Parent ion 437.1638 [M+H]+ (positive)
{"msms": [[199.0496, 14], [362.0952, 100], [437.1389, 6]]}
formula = C23H24N4O3S
smiles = COCCNC(=O)CSc1nc2c([nH]c3ccccc32)c(=O)n1-c1cccc(C)c1C
instrument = Orbitrap ID-X
collision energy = NCE 30
